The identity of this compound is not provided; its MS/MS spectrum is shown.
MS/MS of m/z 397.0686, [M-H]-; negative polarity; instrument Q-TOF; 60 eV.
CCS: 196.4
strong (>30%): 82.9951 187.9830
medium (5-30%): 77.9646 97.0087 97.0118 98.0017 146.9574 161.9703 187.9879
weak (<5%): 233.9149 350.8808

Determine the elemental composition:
C17H19FN2O4S2
Report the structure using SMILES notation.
O=C(O)C(c1ccccc1F)N1CCC(NS(=O)(=O)c2cccs2)CC1
